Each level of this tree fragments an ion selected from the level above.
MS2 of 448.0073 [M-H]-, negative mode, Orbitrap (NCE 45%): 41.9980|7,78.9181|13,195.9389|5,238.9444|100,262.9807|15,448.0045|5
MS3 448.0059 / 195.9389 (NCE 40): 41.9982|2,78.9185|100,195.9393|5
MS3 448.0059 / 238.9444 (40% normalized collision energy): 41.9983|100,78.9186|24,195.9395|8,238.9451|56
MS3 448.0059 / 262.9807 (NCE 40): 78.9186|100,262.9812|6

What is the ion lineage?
C19H16BrClN3O3-, minus C11H12ClNO gives C8H4BrN2O2-
FORMULA: C19H17BrClN3O3
SMILES: c1(=O)c2cc(Br)ccc2[nH]c(=O)n1CCCC(=O)NCc1cccc(Cl)c1
